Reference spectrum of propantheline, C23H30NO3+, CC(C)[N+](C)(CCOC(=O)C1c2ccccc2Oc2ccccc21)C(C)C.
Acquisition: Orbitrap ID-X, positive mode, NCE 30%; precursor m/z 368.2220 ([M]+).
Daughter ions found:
idx	Peak m/z	Rel. Int.	Annotation
1	100.1119	1.00	C6H14N+
2	181.0646	0.82	C13H9O+
3	326.1747	0.30	C20H24NO3+
4	58.0650	0.14
5	368.2214	0.11	C23H30NO3+
6	253.0853	0.05	C16H13O3+
7	223.1115	0.04
